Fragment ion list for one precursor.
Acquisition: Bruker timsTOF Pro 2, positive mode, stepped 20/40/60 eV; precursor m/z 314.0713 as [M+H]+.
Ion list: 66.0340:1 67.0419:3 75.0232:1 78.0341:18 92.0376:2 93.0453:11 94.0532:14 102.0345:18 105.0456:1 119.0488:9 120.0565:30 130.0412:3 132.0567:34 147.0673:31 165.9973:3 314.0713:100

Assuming [M+H]+, what neutral mass results? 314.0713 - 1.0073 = 313.0640 Da.
Taking C14H11N5O2S from the 66 candidates at 10 ppm (+2.2 ppm error, RDBE 12).
Proposed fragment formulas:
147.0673 C7H7N4+, loss of C7H5NO2S
132.0567 C7H6N3+, loss of C7H6N2O2S
120.0565 C6H6N3+, loss of C8H6N2O2S
102.0345 C7H4N+, loss of C7H8N4O2S
Everything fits 4-cyano-N-({[1,2,4]triazolo[4,3-a]pyridin-3-yl}methyl)benzene-1-sulfonamide, C14H11N5O2S, SMILES N#Cc1ccc(S(=O)(=O)NCc2nnc3ccccn23)cc1.
